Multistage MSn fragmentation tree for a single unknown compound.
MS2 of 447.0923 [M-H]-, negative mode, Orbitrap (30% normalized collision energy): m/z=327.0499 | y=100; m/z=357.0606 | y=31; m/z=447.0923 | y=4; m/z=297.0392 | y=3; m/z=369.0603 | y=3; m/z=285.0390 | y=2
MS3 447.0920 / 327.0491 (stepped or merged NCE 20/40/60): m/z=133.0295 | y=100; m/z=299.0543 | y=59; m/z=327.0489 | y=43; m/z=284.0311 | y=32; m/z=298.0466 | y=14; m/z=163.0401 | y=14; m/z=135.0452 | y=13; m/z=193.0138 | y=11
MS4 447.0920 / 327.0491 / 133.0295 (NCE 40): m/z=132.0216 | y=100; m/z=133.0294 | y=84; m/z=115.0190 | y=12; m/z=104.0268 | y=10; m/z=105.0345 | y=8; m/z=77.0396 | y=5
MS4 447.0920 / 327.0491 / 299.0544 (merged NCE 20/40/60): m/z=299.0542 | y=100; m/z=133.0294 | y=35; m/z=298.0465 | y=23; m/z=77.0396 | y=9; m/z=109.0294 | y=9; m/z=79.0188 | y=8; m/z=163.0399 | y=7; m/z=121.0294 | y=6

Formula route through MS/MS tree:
C21H19O11-, minus C4H8O4 gives C17H11O7-, minus C9H6O5 gives C8H5O2-
C21H19O11-, minus C4H8O4 gives C17H11O7-, minus CO gives C16H11O6-
1. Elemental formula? C21H20O11
2. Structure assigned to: Orientin
3. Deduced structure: O=c1cc(-c2ccc(O)c(O)c2)oc2c(C3OC(CO)C(O)C(O)C3O)c(O)cc(O)c12
4. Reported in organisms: Passiflora incarnata, Vitex polygama, Trollius chinensis, Retama sphaerocarpa, among others
